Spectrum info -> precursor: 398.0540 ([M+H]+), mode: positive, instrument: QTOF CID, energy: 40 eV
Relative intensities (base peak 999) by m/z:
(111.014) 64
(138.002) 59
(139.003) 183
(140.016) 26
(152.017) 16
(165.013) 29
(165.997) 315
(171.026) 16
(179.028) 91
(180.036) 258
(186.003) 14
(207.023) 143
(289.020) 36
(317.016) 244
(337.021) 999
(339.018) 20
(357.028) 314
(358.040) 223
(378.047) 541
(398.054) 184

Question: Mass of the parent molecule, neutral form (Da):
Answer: 397.0463
Question: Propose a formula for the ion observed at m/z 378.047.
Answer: C17H14ClFN3O2S+
Question: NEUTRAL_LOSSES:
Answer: FH (hydrogen fluoride) to 378.047
Question: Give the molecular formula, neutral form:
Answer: C17H14ClF2N3O2S
Question: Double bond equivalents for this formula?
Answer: 11
Question: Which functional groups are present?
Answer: amide; benzene ring; thiophene; pyrimidine; aryl chloride
Question: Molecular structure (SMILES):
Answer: Cc1c(C(=O)NCC(F)(F)c2ccc(Cl)cc2)sc2ncn(C)c(=O)c12
